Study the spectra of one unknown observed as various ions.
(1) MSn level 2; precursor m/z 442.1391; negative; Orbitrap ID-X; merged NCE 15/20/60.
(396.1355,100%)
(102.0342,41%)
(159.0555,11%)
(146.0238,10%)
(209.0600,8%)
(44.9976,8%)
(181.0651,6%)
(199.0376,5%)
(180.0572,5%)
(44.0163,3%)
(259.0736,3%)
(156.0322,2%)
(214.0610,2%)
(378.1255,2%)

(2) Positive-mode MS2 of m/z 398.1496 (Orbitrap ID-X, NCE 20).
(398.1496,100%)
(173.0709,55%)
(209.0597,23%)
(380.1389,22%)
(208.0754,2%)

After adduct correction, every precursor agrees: 397.1409 from 442.1391 as [M+HCOO]-, 397.1423 from 398.1496 as [M+H]+.
FORMULA	C24H19N3O3
FRAGMENTS	from the [M+HCOO]- precursor, 209.0600 C14H9O2-, 181.0651 C13H9O-, 159.0555 C9H7N2O-, 146.0238 C8H4NO2-, 102.0342 C7H4N-
SMILES	Cn1nc(CNC(=O)c2ccccc2C(=O)c2ccccc2)c2ccccc2c1=O
